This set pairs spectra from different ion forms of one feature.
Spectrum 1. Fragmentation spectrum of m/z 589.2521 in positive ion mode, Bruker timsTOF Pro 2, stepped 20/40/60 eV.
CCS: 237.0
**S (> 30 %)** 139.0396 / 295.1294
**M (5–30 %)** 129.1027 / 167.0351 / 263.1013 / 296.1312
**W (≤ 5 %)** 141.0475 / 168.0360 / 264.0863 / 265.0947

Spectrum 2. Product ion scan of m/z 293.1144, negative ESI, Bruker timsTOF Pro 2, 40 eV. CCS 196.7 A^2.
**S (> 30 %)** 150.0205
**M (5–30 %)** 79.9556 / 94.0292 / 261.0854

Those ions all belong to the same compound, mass 294.1224 from 589.2521 as [2M+H]+; 294.1217 from 293.1144 as [M-H]-.
{"formula": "C14H18N2O5", "fragments": "from the [2M+H]+ precursor, 295.1294 C14H19N2O5+, 264.0863 C13H14NO5+, 263.1013 C13H15N2O4+, 139.0396 C7H7O3+, 129.1027 C6H13N2O+", "name": "methyl 2-{3-[(1-methyl-6-oxopiperidin-3-yl)carbamoyl]furan-2-yl}acetate", "smiles": "COC(=O)Cc1occc1C(=O)NC1CCC(=O)N(C)C1"}
